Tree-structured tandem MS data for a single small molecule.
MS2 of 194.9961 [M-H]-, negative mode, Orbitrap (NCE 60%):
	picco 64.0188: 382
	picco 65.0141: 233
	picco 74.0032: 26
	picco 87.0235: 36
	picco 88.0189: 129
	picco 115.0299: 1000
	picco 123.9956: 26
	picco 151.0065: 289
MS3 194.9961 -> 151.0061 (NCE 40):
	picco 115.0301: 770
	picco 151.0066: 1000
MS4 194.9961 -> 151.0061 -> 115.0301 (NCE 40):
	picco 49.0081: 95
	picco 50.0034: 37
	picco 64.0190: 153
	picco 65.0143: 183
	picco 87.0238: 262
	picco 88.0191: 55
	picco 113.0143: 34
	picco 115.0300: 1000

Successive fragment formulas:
C8H4ClN2O2- -(CO2)-> C7H4ClN2- -(ClH)-> C7H3N2-
Q: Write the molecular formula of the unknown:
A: C8H5ClN2O2
Q: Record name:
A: 5-chloro-1H-indazole-3-carboxylic Acid
Q: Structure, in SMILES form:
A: O=C(O)c1n[nH]c2ccc(Cl)cc12
